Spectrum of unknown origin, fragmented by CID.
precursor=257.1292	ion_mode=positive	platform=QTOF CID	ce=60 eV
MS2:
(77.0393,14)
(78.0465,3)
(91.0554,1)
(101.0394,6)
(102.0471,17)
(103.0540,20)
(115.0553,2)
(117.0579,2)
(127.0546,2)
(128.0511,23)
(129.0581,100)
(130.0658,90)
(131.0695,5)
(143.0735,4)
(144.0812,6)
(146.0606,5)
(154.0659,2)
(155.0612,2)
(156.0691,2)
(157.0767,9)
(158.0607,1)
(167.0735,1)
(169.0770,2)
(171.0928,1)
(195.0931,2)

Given [M+H]+, one obtains M = 257.1292 - 1.0073 = 256.1219 Da.
The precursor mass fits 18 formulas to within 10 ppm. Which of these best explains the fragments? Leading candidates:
C6H18FN6O2P +2.5 ppm, 87%
C15H16N2O2 +2.9 ppm, 98%
C8H13FN8O +8.9 ppm, 98%
Parsimony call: C15H16N2O2 (+2.9 ppm, RDBE 9) beats C8H13FN8O, which covers the fragments equally but needs more heteroatom kinds.
Which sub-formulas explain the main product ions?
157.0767 C10H9N2+, loss of C5H8O2
130.0658 C9H8N+, loss of C6H9NO2
129.0581 C9H7N+, loss of C6H10NO2
128.0511 C9H6N+, loss of C6H11NO2
77.0393 C6H5+, loss of C9H12N2O2; phenyl
All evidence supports C15H16N2O2 with the connectivity CC1(O)CCN(C(=O)c2ccnc3ccccc23)C1.
The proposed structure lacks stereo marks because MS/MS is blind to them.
